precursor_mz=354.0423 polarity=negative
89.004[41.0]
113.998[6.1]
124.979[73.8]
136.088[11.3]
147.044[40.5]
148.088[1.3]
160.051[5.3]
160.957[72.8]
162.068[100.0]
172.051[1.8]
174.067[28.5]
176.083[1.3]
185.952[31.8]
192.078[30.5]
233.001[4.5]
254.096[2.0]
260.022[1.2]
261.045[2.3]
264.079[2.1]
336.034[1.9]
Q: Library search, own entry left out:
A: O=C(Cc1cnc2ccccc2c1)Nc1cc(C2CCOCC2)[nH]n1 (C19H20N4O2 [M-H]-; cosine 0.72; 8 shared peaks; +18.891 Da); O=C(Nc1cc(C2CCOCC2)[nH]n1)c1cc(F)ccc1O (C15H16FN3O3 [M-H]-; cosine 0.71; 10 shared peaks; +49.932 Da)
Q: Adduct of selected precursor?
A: [M-H]-
Q: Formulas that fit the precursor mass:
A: C15H15Cl2N3O3 (+1.5 ppm), C9H15ClF4N3O3P (+5.7 ppm), C11H13N7O3S2 (-7.2 ppm), C7H11F5N5O4P (+7.6 ppm); 130 CHNOPSFCl formulas within 10 ppm
Q: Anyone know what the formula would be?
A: C15H15Cl2N3O3
Q: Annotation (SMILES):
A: n1[nH]c(C2CCOCC2)cc1NC(=O)c1c(O)cc(Cl)cc1Cl
Q: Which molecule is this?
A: 2,4-dichloro-6-hydroxy-N-[5-(oxan-4-yl)-1H-pyrazol-3-yl]benzamide
Q: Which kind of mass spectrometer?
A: Bruker timsTOF Pro 2
Q: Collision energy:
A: 60 eV
Q: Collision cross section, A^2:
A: 183.0
